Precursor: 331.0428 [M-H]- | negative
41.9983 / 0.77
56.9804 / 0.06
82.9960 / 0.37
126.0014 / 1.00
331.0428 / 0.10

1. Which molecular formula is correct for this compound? C15H13ClN4OS
2. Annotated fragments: 126.0014 C5H4NOS-; 82.9960 C4H3S-; 41.9983 CNO-
3. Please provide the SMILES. O=C(NCc1cn(Cc2ccccc2Cl)nn1)c1cccs1
4. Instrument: Orbitrap ID-X, MSn scans merged into one pseudo-MS2
5. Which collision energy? NCE 20/30/40/60 merged
